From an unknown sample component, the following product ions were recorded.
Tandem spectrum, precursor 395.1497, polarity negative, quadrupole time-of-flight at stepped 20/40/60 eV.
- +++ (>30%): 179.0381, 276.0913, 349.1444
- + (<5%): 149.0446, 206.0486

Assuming [M+HCOO]-, what neutral mass results? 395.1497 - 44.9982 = 350.1515 Da.
Formula: C17H23ClN4O2, +1.6 ppm, RDBE 8 (one of 71 candidates at 10 ppm).
Annotated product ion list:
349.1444 C17H22ClN4O2-, loss of formic acid from the adduct (CH2O2)
276.0913 C14H15ClN3O-, loss of C4H9NO3
206.0486 C10H9ClN3-, loss of C8H15NO4
179.0381 C9H8ClN2-, loss of C9H16N2O4
Candidate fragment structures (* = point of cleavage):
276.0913 *C1(O)CCCN(Cc2nc3ccc(Cl)cc3n2C)C1
179.0381 *Cc1nc2ccc(Cl)cc2n1C
Output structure CNC(=O)CC1(O)CCCN(Cc2nc3ccc(Cl)cc3n2C)C1, formula C17H23ClN4O2.
Any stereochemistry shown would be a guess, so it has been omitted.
